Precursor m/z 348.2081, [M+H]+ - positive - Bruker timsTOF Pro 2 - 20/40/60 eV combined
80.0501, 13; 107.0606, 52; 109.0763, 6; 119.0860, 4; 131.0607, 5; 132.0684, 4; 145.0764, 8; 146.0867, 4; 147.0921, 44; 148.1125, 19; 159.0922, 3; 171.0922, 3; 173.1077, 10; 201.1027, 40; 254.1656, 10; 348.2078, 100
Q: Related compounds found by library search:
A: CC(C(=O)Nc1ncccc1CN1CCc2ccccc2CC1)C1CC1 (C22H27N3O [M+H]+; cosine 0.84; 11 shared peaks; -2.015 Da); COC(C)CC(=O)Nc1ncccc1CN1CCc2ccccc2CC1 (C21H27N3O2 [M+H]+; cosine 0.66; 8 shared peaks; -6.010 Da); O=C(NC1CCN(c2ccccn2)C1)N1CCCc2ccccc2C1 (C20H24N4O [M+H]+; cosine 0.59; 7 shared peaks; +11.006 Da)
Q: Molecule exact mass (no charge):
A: 347.1998
Q: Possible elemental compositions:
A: C22H25N3O (+3.1 ppm), C14H26F5N3O (+3.5 ppm), C18H31ClFNO2 (-5.5 ppm); 27 CHNOPSFCl formulas within 10 ppm
Q: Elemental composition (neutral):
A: C22H25N3O
Q: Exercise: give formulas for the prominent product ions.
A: 201.1027 C12H13N2O+, 147.0921 C9H11N2+, 107.0606 C6H7N2+
Q: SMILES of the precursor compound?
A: C#CCCCC(=O)Nc1ncccc1CN1CCc2ccccc2CC1
